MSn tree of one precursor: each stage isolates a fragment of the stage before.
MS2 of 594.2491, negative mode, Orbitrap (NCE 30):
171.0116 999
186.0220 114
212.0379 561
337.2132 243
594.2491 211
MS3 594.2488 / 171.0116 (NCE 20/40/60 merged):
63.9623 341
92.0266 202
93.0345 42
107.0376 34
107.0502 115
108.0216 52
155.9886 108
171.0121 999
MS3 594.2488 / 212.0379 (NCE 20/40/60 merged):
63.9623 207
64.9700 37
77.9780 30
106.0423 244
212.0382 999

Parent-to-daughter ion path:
C29H36N7O5S-, minus C22H29N7O2 gives C7H7O3S-
C29H36N7O5S-, minus C20H26N6O2 gives C9H10NO3S-
1. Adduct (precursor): [M-H]-
2. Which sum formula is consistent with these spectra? C29H37N7O5S
3. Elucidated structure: COc1ccc(S(=O)(=O)NC(CNc2nc(C)nc(N3CCC(c4ccc5c(n4)NCCC5)CC3)c2C)C(=O)O)cc1
